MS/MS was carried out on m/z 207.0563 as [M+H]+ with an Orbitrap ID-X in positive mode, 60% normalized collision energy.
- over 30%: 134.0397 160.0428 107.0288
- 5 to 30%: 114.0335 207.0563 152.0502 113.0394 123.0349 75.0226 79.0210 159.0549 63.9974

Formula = C10H7FN2O2
Smiles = O=C(O)c1ccn(-c2cccc(F)c2)n1
Name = 1-(3-fluorophenyl)-1H-pyrazole-3-carboxylic acid
